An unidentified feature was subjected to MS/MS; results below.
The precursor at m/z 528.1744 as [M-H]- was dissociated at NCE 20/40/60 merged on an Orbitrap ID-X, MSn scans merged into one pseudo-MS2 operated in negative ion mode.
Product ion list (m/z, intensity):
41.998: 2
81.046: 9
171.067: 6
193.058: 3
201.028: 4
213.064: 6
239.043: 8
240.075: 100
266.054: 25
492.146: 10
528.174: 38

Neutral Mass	529.1838
Precursor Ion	C28H21F3N7O-
Fragments	240.075 C11H9F3N3-, 213.064 C10H8F3N2-, 81.046 C4H5N2-
Diagnostic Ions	41.998 = cyanate
Formula	C28H22F3N7O
Rdbe	20
Class	Anilides
Groups	amide; aniline nitrogen; benzene ring; pyridine; imidazole; pyrimidine; trifluoromethyl
Name	Nilotinib
Smiles	Cc1cn(-c2cc(NC(=O)c3ccc(C)c(Nc4nccc(-c5cccnc5)n4)c3)cc(C(F)(F)F)c2)cn1
